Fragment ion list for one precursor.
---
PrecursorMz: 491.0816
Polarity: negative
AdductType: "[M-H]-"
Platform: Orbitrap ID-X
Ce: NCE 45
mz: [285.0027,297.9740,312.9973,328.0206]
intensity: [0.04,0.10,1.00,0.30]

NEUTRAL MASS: 492.0904
FRAGMENTS: 328.0206 C16H8O8-, 312.9973 C15H5O8-, 285.0027 C14H5O7-
FORMULA: C22H20O13
CLASS: Phenylpropanoids and polyketides > Tannins > Hydrolyzable tannins
NP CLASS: Shikimates and Phenylpropanoids / Coumarins / Simple coumarins
GROUPS: phenol, alcohol, methoxy, glycoside, benzene ring
SMILES: COc1c(O)cc2c(=O)oc3c(OC)c(OC4OC(CO)C(O)C(O)C4O)cc4c(=O)oc1c2c34
NAME: 3,3'-Di-O-Methylellagic Acid 4'-Glucoside
REPORTED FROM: Tamarix senegalensis, Tamarix nilotica, among others
